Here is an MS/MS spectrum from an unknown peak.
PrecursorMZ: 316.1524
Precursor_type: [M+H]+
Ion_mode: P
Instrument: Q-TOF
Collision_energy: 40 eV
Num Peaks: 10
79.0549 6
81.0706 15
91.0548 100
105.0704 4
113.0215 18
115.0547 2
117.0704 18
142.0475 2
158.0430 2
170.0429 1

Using [M+H]+, the arithmetic 316.1524 - 1.0073 gives 315.1451 Da for M.
formula_candidates=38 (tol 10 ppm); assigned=C16H20F3NO2; error=+1.6 ppm; rdbe=6
Taking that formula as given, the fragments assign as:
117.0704 C9H9+, loss of C7H12F3NO2
113.0215 C3H4F3O+, loss of C13H17NO
105.0704 C8H9+, loss of C8H12F3NO2
91.0548 C7H7+, loss of C9H14F3NO2; benzyl/tropylium
81.0706 C6H9+, loss of C10H12F3NO2
Here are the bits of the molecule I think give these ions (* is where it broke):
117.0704 *CCC(*)c1ccccc1
113.0215 *COCC(F)(F)F
105.0704 *CC(*)c1ccccc1
91.0548 *C(*)c1ccccc1
Match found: C16H20F3NO2 / O=C(COCC(F)(F)F)NCC1CCCC1c1ccccc1
